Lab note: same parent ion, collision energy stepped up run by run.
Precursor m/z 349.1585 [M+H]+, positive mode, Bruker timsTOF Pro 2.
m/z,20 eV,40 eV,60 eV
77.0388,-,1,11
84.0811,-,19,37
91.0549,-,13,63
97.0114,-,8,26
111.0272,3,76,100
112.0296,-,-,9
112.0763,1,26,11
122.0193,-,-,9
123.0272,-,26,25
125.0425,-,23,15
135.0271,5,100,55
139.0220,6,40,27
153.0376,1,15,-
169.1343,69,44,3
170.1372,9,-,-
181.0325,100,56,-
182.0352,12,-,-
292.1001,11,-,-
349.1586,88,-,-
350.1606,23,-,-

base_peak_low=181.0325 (C9H9O2S+); base_peak_high=111.0272 (C6H7S+)
Q: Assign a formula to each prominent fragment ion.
292.1001 C15H18NO3S+, 181.0325 C9H9O2S+, 169.1343 C9H17N2O+, 153.0376 C8H9OS+, 139.0220 C7H7OS+, 135.0271 C8H7S+, 125.0425 C7H9S+, 123.0272 C7H7S+
Proposed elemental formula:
C18H24N2O3S
Annotation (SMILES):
O=C(NC1CC1)C1CCCN(C(=O)CC2OCCc3ccsc32)C1
